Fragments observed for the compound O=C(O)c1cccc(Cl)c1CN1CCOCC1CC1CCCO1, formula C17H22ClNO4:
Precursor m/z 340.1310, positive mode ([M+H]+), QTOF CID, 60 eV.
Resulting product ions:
#m/e,intensity,annotation
77.0393,17,C6H5+
86.0604,7,C4H8NO+
89.0391,14,C7H5+
113.0158,9,C6H6Cl+
125.0161,18,C7H6Cl+
134.0373,6,
166.9902,6,C8H4ClO2+
169.0060,100,C8H6ClO2+
